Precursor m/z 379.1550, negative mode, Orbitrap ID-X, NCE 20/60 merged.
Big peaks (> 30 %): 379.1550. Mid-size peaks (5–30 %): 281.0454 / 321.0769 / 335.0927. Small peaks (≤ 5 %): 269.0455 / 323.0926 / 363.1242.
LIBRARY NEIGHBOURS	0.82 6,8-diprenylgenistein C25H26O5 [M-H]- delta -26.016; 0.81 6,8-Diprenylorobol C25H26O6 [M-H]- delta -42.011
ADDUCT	[M-H]-
NEUTRAL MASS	380.1624
CANDIDATE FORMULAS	C23H24O5 (-0.3 ppm), C15H26ClFN4O4 (-1.0 ppm), C12H27ClF2N4O5 (-4.0 ppm), C14H23F3N6OS (+4.4 ppm); 48 CHNOPSFCl formulas within 5 ppm
FORMULA	C23H24O5
CLASS	Organoheterocyclic compounds / Benzopyrans
NP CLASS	Shikimates and Phenylpropanoids / Xanthones
NAME	8-Desoxygartanin
SMILES	CC(C)=CCc1c(O)c(CC=C(C)C)c2oc3c(O)cccc3c(=O)c2c1O
